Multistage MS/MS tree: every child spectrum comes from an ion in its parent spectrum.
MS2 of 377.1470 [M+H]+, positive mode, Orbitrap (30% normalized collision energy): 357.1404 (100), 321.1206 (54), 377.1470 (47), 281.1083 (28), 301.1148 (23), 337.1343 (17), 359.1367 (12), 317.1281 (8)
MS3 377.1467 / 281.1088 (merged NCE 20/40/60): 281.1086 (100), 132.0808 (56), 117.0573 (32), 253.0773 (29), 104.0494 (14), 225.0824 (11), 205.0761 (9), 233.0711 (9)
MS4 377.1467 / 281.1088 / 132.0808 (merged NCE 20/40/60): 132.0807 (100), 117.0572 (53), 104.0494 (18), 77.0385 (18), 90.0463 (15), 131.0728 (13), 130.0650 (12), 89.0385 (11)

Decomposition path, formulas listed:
C20H20F3N2O2+, minus C3H6F2O gives C17H14FN2O+, minus C8H4FNO gives C9H10N+
1. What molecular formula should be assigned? C20H19F3N2O2
2. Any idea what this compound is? N-(1-propanoyl-1,2,3,4-tetrahydroquinolin-7-yl)-2-(trifluoromethyl)benzamide
3. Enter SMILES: CCC(=O)N1CCCc2ccc(NC(=O)c3ccccc3C(F)(F)F)cc21
